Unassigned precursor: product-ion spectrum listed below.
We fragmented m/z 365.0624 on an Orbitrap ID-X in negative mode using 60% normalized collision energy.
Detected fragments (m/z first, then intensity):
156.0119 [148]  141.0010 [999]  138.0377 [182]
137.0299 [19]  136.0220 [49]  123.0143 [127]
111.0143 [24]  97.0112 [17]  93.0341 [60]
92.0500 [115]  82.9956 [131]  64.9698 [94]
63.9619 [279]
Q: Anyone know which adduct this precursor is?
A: [M-H]-
Q: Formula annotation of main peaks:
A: 141.0010 C6H5O2S-; 138.0377 C7H8NS-; 63.9619 O2S-
Q: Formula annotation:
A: C16H18N2O4S2
Q: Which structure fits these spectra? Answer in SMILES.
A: O=C(O)c1sccc1CN1CCN(S(=O)(=O)c2ccccc2)CC1
